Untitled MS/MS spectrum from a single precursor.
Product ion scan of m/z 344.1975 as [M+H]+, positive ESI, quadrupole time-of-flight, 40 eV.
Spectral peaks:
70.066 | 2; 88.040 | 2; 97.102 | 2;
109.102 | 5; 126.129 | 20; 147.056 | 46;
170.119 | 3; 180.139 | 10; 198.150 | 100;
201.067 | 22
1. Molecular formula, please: C19H25N3O3
2. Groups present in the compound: amide; alcohol; benzene ring; piperidine; pyrimidine
3. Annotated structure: CC(C)C1(O)CCN(C(=O)CCn2cnc3ccccc3c2=O)CC1
